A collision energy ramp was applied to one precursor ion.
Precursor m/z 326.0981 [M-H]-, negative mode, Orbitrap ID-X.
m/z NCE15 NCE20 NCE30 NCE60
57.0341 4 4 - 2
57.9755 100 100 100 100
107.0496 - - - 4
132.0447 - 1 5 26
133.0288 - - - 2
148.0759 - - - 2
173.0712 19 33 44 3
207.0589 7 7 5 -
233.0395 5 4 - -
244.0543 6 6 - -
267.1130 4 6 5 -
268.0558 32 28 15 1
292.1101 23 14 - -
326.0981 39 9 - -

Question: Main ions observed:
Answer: 268.0558 C14H10N3OS-; 173.0712 C10H9N2O-; 57.9755 CNS-
Question: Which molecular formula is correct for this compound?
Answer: C17H17N3O2S
Question: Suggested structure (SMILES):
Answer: c1(C)ccc(C2NC(=S)NC(C)=C2C(=O)Nc2ccccc2)o1
